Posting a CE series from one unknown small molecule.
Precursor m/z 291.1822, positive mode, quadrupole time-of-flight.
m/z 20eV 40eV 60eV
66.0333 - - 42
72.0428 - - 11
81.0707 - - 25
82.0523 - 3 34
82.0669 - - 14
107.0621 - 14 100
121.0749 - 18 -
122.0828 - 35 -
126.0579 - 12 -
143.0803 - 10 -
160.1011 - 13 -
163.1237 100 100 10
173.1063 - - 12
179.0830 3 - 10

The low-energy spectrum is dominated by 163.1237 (C10H15N2+), the high-energy spectrum by 107.0621 (C6H7N2+).
PRECURSOR_TYPE:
[M+H]+
Empirical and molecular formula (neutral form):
C15H22N4O2
2D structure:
N1CC(O)(C(=O)N2CC(C)(C)C2c2nccn2C2CC2)C1
So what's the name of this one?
3-[2-(1-cyclopropyl-1H-imidazol-2-yl)-3,3-dimethylazetidine-1-carbonyl]azetidin-3-ol
